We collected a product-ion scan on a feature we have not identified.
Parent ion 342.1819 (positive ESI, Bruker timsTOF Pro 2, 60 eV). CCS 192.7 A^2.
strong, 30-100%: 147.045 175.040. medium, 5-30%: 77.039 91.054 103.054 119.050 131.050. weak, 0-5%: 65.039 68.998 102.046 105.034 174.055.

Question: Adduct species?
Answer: [M+H]+
Question: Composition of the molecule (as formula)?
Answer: C19H23N3O3
Question: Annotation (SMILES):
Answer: CCCOc1ccc2c(c1)OCC(C(=O)NC(C)Cn1cccn1)=C2
